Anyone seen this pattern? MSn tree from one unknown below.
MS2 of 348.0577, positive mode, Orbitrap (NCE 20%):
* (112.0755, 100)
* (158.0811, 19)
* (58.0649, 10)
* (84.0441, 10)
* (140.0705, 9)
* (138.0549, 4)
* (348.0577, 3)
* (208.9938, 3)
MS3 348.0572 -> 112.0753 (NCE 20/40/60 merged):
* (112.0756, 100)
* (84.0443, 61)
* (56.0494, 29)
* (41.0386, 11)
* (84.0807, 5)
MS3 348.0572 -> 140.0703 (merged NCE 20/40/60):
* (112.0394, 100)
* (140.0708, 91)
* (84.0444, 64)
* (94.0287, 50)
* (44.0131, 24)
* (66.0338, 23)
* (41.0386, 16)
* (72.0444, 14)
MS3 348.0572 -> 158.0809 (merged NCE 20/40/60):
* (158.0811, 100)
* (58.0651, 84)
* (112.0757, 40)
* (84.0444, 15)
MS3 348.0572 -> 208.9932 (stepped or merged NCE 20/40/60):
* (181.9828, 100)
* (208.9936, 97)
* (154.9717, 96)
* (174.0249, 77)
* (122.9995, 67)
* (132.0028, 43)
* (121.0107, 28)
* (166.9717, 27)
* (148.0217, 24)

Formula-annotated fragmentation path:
C16H15ClN3O2S+ -(C10H5ClN2OS)-> C6H10NO+
C16H15ClN3O2S+ -(C7H9NO2)-> C9H6ClN2S+
Adduct: [M+H]+
Formula: C16H14ClN3O2S
Smiles: CCN1CC(c2nc(-c3sc4ccccc4c3Cl)no2)CC1=O
Name: 4-[3-(3-chloro-1-benzothiophen-2-yl)-1,2,4-oxadiazol-5-yl]-1-ethylpyrrolidin-2-one
